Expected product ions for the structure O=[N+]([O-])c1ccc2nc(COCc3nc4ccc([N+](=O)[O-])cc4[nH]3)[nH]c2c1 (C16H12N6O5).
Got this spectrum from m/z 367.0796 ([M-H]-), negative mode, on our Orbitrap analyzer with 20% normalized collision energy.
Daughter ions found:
176.0459 -- 0.07 = C8H6N3O2-
190.0251 -- 0.13 = C8H4N3O3-
192.0407 -- 0.22 = C8H6N3O3-
367.0781 -- 1.00 = C16H11N6O5-
